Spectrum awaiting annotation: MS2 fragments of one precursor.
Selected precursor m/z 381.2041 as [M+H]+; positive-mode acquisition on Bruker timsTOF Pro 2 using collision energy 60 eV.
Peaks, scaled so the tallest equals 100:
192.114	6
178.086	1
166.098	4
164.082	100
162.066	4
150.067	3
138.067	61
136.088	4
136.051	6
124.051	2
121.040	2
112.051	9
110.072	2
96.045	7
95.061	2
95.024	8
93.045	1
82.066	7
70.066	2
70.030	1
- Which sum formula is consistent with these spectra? C20H24N6O2
- Suggested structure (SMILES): CCOc1ccnc(N2CCN(Cc3nc4ccccc4c(=O)n3C)CC2)n1
